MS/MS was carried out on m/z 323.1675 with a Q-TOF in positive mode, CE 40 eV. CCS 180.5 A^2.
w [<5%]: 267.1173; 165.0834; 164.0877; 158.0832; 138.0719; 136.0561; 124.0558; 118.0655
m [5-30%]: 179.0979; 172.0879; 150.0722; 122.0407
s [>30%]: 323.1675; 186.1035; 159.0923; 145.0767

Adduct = [M+H]+
Formula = C19H19FN4
Smiles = C1CN(c2ccc(F)cc2)CCN1c1ncnc2ccc(C)cc12
